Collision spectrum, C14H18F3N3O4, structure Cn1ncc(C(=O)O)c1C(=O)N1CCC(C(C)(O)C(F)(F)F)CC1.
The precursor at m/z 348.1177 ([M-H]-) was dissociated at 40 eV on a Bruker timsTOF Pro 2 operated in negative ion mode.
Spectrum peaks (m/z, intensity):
{"m_z": [68.9962,81.0465,84.0457,110.0614,123.0565,124.0519,149.0722,150.0674,152.0717,192.1146,234.1254,278.1144],
 "int": [41,27,30,11,8,28,3,66,28,17,100,15]}
CCS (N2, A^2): 169.8
